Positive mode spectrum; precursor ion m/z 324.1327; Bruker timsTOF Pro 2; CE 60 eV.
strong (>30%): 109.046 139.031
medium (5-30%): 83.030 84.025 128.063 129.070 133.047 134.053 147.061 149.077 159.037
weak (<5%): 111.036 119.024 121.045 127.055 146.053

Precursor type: [M+H]+. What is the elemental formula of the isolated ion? C16H17F3N3O+. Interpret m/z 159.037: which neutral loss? C10H12FN. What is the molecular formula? C16H16F3N3O. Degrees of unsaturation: 9. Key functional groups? amide, benzene ring, pyrrolidine, pyrazole, aryl fluoride. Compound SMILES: O=C(c1ccnn1CC(F)F)N1CCCC1c1cccc(F)c1.
